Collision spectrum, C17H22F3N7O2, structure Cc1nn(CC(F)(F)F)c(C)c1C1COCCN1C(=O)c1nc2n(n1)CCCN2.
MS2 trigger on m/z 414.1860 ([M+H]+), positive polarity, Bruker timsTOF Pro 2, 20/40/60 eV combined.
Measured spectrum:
strong (>30%): 194.105 151.062 150.078
medium (5-30%): 236.115 414.187 122.047 221.090
weak (<5%): 123.031
